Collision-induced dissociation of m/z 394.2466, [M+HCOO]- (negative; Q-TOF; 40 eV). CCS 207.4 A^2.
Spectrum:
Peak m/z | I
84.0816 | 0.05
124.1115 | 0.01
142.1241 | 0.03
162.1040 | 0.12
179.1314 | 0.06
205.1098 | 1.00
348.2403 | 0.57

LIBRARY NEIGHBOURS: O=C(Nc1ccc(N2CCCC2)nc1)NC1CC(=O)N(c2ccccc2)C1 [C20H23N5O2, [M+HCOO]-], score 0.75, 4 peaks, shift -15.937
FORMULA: C18H31N5O2
FRAGMENTS: 348.2403 C18H30N5O2-; 205.1098 C10H13N4O-; 179.1314 C9H15N4-; 162.1040 C9H12N3-; 142.1241 C8H16NO-; 84.0816 C5H10N-
SMILES: CC(C)c1nc2n(n1)CC(NC(=O)N1CC(C)(C)OC(C)(C)C1)CC2
